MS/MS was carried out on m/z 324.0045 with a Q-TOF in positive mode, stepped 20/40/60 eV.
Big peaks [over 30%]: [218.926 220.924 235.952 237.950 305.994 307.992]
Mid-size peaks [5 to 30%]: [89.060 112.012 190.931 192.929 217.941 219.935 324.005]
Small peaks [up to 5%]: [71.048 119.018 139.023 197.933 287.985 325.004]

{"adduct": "[M+H]+", "neutral_losses": "H2O (water) to 305.994; C4H8O2 (C4H8O2) to 235.952", "formula": "C11H12BrF2NO3", "smiles": "CC(CO)(CO)NC(=O)c1cc(F)cc(Br)c1F"}
